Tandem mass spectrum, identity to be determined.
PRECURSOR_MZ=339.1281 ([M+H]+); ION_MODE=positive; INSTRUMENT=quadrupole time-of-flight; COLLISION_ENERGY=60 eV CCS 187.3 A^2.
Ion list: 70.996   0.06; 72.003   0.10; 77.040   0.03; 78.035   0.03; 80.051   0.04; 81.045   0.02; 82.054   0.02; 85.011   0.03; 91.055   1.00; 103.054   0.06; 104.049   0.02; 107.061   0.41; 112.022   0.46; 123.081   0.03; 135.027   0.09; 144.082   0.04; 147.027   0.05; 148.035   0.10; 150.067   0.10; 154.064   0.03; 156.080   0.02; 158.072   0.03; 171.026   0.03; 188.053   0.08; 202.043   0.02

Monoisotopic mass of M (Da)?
338.1201
Fragmentation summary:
188.053 C11H10NS+, 150.067 C7H8N3O+, 112.022 C5H6NS+, 107.061 C6H7N2+, 91.055 C7H7+
How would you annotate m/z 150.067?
C7H8N3O+
The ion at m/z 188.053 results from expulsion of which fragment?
C7H9N3O
Which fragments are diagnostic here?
91.055 = benzyl/tropylium, 77.040 = phenyl
So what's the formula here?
C18H18N4OS
Detected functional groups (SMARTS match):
amide; benzene ring; thiazole; pyrimidine
Inferred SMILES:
Cc1nccc(CNC(=O)c2sc(Cc3ccccc3)nc2C)n1
